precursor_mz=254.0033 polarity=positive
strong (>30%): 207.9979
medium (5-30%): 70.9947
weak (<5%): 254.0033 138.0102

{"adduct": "[M+H]+", "formula": "C11H8ClNO2S", "fragments": "207.9979 C10H7ClNS+", "smiles": "O=C(O)Cc1csc(-c2ccccc2Cl)n1", "instrument": "Orbitrap ID-X", "collision_energy": "30% (normalized)"}
